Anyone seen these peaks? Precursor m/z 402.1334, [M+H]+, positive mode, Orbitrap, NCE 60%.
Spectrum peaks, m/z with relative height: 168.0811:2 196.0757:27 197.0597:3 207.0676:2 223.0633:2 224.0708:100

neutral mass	401.1263
fragments	224.0708 C14H10NO2+; 196.0757 C13H10NO+
formula	C24H19NO5
class	Benzenoids > Phenol esters
groups	ester; lactam; benzene ring
smiles	CC(=O)Oc1ccc(C2(c3ccc(OC(C)=O)cc3)C(=O)Nc3ccccc32)cc1
name	Oxyphenisatin acetate
